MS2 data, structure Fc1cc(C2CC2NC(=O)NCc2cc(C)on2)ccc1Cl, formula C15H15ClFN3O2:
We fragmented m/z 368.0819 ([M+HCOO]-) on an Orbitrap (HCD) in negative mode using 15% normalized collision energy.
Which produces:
Big peaks, above 30% of base peak: m/z 44.9977
Mid-size peaks, 5-30%: m/z 82.0294 [C4H4NO-] 322.0767 [C15H14ClFN3O2-]
Small peaks, below 5%: m/z 368.0821
